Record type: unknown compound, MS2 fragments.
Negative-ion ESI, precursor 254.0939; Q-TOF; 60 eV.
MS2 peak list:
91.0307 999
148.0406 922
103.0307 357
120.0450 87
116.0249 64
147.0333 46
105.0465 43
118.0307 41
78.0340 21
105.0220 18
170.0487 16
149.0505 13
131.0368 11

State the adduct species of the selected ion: [M-H]-. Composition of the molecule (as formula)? C14H13N3O2. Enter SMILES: Cc1cccc(O)c1NC(=O)c1cc(C#N)cn1C. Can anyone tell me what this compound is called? 4-cyano-N-(2-hydroxy-6-methylphenyl)-1-methyl-1H-pyrrole-2-carboxamide.
